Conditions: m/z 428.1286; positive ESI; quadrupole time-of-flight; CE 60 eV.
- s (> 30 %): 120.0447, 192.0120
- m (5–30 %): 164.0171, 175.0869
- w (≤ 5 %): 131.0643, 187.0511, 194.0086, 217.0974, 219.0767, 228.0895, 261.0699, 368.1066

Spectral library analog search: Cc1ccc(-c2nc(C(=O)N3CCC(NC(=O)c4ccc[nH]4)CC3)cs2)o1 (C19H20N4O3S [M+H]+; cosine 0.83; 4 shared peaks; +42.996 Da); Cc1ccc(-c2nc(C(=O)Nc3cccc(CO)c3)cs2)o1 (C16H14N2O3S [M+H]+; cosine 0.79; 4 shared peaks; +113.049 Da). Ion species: [M+H]+. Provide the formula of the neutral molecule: C21H21N3O5S. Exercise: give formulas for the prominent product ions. 192.0120 C9H6NO2S+, 164.0171 C8H6NOS+, 120.0447 C7H6NO+. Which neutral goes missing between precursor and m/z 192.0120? C12H16N2O3. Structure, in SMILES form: COC(=O)c1cc(N2CCOCC2)ccc1NC(=O)c1csc(-c2ccc(C)o2)n1.
